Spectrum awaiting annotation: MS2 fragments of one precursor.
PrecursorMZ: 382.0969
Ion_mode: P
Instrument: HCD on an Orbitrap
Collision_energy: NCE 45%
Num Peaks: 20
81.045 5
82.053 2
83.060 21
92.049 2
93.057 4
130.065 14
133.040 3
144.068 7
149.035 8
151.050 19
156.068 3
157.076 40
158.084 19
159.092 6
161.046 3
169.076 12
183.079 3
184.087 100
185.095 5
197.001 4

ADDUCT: [M+H]+
FRAGMENTS: 184.087 C11H10N3+, 169.076 C11H9N2+, 158.084 C10H10N2+, 157.076 C10H9N2+, 144.068 C9H8N2+
FORMULA: C18H15N5O3S
SMILES: O=c1[nH]c2ccc(S(=O)(=O)N3Cc4cnn(-c5ccccc5)c4C3)cc2[nH]1
